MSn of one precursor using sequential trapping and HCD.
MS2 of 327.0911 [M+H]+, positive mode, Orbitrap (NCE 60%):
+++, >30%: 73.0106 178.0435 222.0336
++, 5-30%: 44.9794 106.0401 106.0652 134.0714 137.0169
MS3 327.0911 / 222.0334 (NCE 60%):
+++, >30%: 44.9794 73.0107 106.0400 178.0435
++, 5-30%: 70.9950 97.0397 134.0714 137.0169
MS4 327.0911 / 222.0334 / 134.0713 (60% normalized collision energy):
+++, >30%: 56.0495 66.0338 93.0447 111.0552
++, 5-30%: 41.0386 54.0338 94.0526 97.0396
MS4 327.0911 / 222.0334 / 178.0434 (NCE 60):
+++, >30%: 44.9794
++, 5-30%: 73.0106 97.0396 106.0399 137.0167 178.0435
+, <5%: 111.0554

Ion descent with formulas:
C16H15N4O2S+, minus C7H7N gives C9H8N3O2S+, minus CO2 gives C8H8N3S+
Suggest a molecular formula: C16H14N4O2S
Structure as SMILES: s1c(-c2ncccn2)nc(C)c1C(=O)OC(C)c1ccncc1
